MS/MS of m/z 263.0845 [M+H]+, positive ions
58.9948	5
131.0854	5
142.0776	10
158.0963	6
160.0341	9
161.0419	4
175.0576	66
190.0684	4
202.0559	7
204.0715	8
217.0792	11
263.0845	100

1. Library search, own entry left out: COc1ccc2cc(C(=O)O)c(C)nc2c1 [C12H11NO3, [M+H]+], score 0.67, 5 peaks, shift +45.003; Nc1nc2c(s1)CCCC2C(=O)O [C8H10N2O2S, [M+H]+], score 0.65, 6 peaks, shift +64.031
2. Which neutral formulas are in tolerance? C13H14N2O2S (-1.4 ppm), C7H13F3N2O5 (-1.7 ppm), C7H17Cl2FN4O (+3.4 ppm), C8H17F2O5P (-3.6 ppm), C21H10 (-3.9 ppm); 18 CHNOPSFCl formulas within 5 ppm
3. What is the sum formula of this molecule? C13H14N2O2S
4. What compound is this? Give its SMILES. Cc1ccc(-c2nc(N)sc2CC(=O)O)cc1C
5. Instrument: Orbitrap ID-X
6. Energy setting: NCE 20/45/60 merged
